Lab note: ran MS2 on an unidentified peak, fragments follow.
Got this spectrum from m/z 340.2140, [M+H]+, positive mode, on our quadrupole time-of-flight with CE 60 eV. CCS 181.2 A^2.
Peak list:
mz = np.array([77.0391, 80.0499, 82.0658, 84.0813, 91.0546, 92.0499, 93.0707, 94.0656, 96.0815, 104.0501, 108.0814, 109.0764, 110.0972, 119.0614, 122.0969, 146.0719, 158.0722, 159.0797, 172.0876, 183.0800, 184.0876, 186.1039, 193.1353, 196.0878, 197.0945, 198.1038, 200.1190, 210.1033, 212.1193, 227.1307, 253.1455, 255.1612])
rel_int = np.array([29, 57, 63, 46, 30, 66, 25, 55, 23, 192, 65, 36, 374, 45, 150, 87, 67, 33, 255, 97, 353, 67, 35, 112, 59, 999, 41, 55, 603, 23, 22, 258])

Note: [M+H]+ assumed; M = 340.2140 - 1.0073 = 339.2067 Da.
Tolerance 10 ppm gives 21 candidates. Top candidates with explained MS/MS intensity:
C16H26FN5O2 -1.0 ppm, 32%
C19H25N5O +2.4 ppm, 99%
C17H30N3O2P -2.5 ppm, 32%
C11H29N7O3S +4.3 ppm, 61%
C18H29NO5 +6.3 ppm, 33%
Taking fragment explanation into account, C19H25N5O ranks highest (+2.4 ppm; RDBE 10).
Fragment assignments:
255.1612 C15H19N4+, loss of C4H7NO
212.1193 C13H14N3+, loss of C6H12N2O
198.1038 C12H12N3+, loss of C7H14N2O
184.0876 C11H10N3+, loss of C8H16N2O
110.0972 C7H12N+, loss of C12H14N4O
Fragment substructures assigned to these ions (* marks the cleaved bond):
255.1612 *CC(*)N1CCC(c2nc(-c3ccccc3)n[nH]2)CC1
212.1193 *CCC(CC*)c1nc(-c2ccccc2)n[nH]1
Solution: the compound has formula C19H25N5O and SMILES CCN1CCC(N2CCC(c3nc(-c4ccccc4)n[nH]3)CC2)C1=O.
